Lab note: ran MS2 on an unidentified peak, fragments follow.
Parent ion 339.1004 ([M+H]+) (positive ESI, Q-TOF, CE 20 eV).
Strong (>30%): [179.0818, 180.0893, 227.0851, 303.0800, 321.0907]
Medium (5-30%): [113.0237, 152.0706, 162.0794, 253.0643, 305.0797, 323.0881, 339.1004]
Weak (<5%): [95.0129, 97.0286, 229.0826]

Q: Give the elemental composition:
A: C15H18N2O5S
Q: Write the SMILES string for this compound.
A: O=C(O)C1(C(=O)N2CCN(S(=O)(=O)c3ccccc3)CC2)CC1
